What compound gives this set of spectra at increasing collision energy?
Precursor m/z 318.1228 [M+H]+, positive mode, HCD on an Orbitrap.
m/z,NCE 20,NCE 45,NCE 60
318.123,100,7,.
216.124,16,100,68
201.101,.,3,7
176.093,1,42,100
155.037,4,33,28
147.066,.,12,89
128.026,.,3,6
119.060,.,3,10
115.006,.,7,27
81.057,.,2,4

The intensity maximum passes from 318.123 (C14H17ClN7+) at low energy to 176.093 (C8H10N5+) at high energy.
1. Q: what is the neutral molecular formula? C14H16ClN7
2. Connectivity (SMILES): Cc1nc(N2CC(Cn3cc(Cl)cn3)C2)c2cnn(C)c2n1
